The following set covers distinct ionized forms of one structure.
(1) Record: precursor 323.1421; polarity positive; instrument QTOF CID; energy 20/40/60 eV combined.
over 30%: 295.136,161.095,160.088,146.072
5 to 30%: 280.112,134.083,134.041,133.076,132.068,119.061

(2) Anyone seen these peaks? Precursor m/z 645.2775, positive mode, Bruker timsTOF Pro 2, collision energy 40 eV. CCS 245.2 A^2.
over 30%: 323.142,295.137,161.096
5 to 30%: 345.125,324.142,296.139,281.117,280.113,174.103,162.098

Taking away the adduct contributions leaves 322.1348 from 323.1421 as [M+H]+; 322.1351 from 645.2775 as [2M+H]+.
Formula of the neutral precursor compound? C17H15FN6
Top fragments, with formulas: from the [M+H]+ precursor, 280.112 C16H13FN4+, 134.041 C8H5FN+, 133.076 C8H9N2+
Which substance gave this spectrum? 4-fluoro-3-({[4-methyl-3-(5-methyl-1H-1,2,3,4-tetrazol-1-yl)phenyl]amino}methyl)benzonitrile
Any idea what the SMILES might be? Cc1ccc(NCc2cc(C#N)ccc2F)cc1-n1nnnc1C
